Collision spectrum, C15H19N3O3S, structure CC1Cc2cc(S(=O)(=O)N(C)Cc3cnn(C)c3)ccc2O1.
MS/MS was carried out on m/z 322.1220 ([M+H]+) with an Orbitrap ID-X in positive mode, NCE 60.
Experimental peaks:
    Peak m/z norm. int. %          Ion
     68.0496            8
     79.0543           26        C6H7+
     83.0605           10      C4H7N2+
     95.0605          100      C5H7N2+
    103.0544           14        C8H7+
    105.0700           20        C8H9+
    110.0714           13      C5H8N3+
    124.0871           95     C6H10N3+
    133.0650           13       C9H9O+
    149.0600           46
    151.0756           29
    161.0712           67
